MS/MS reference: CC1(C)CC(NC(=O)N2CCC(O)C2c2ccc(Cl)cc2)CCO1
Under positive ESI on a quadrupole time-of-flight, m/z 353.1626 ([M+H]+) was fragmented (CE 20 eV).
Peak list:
ions <- data.frame(mz = c(95.0863, 113.0967, 224.0477, 241.0743, 267.0900, 297.1005, 353.1633),
  intensity = c(36, 33, 186, 999, 23, 152, 226),
  ann = c("C7H11+", "C7H13O+", "C11H11ClNO2+", "C11H14ClN2O2+", "C13H16ClN2O2+", "C14H18ClN2O3+", "C18H26ClN2O3+"))
